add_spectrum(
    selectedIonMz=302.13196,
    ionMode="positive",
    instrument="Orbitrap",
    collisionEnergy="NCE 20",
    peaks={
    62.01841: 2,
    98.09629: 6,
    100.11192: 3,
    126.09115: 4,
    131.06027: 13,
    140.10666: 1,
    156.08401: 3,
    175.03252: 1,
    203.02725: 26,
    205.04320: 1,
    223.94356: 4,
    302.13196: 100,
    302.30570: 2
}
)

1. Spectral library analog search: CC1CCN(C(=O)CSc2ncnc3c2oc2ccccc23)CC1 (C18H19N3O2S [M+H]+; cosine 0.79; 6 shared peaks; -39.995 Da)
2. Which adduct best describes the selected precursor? [M+H]+
3. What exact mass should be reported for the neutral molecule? 301.1249
4. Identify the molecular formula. C16H19N3OS
5. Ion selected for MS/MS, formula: C16H20N3OS+
6. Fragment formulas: 203.02725 C10H7N2OS+; 156.08401 C8H14NS+; 131.06027 C8H7N2+; 126.09115 C7H12NO+; 98.09629 C6H12N+
7. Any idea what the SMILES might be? O=C(CSc1ncnc2ccccc12)N1CCCCCC1
